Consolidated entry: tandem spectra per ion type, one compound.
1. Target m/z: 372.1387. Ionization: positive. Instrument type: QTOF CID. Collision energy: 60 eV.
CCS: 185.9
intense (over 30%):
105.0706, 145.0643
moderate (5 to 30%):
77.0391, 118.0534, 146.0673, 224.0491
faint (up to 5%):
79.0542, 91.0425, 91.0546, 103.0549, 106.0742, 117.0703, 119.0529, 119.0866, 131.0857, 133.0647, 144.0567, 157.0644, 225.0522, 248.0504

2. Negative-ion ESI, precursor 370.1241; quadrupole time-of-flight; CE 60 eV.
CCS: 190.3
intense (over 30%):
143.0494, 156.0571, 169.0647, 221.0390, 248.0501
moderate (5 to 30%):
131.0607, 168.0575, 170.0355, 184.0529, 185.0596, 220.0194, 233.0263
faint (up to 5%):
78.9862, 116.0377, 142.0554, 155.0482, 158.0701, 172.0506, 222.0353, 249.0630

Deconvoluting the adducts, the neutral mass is 371.1314 from 372.1387 as [M+H]+; 371.1314 from 370.1241 as [M-H]-.
Q: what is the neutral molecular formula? C19H21N3O3S
Can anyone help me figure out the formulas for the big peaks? from the [M-H]- precursor, 248.0501 C11H10N3O2S-; 221.0390 C10H9N2O2S-; 220.0194 C9H6N3O2S-; 168.0575 C10H6N3-; 156.0571 C9H6N3-
Tentative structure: Cc1ccccc1CC(CO)Nc1ncnc2ccc(S(C)(=O)=O)cc12
